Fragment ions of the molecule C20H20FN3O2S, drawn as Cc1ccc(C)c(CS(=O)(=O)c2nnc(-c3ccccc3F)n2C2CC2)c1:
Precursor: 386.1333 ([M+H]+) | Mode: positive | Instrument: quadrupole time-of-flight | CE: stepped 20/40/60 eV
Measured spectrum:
91.054,14[C7H7+] 119.086,100[C9H11+] 122.040,33 162.072,14 176.062,18[C9H7FN3+] 280.125,7 322.172,78 386.134,12[C20H21FN3O2S+]
